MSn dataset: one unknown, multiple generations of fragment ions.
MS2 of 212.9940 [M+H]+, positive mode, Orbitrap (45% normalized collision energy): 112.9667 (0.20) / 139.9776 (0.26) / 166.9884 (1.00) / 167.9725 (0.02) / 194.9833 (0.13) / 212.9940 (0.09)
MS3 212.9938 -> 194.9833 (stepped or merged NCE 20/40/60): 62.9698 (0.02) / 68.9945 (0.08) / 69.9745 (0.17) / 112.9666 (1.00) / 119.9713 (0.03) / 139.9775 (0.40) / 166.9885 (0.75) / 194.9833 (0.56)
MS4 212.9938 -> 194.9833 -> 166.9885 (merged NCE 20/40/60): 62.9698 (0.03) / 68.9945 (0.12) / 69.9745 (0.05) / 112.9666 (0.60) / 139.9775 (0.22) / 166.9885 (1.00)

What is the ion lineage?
C5H4F3N2O2S+ -(H2O)-> C5H2F3N2OS+ -(CO)-> C4H2F3N2S+
Question: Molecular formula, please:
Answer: C5H3F3N2O2S
Question: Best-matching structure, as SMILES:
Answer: Nc1nc(C(=O)O)c(C(F)(F)F)s1
